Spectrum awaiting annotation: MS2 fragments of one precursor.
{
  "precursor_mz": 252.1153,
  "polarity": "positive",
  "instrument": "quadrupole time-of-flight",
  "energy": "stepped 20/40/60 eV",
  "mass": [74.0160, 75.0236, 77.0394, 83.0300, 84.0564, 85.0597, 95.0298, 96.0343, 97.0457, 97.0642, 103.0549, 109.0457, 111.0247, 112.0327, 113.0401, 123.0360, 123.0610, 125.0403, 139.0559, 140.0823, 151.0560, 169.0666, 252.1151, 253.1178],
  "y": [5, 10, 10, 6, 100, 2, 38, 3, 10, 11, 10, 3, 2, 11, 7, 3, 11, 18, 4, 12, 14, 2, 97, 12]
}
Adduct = [M+H]+
Neutral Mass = 251.1070
Precursor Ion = C12H15FN3O2+
Fragments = 125.0403 C7H6FO+, 95.0298 C6H4F+, 84.0564 C3H6N3+
Diagnostic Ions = 109.0457 = fluorobenzyl
Formula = C12H14FN3O2
Groups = alcohol; benzene ring; aryl fluoride
Smiles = Cc1cn(CC(O)COc2ccc(F)cc2)nn1
